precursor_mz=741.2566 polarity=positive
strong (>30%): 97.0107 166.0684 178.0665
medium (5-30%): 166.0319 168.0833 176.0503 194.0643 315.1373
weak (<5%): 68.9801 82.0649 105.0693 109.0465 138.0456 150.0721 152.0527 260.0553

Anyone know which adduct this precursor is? [2M+H]+. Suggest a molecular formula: C19H19FN4OS. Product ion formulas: 166.0684 C9H12NS+, 166.0319 C8H8NOS+, 97.0107 C5H5S+. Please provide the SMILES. c1sccc1C1CCN(C(=O)c2cn(-c3ccc(F)cc3C)nn2)CC1. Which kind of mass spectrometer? Bruker timsTOF Pro 2. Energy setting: 60 eV. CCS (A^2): 272.6.
